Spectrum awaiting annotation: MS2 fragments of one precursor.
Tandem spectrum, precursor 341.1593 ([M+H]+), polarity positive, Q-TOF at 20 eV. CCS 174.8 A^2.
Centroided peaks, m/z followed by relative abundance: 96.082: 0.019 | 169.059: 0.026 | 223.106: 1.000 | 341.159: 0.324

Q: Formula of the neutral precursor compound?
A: C16H19F3N4O
Q: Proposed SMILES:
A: c12ccccc1ncn2CC1CCCN1CC(=O)NCC(F)(F)F
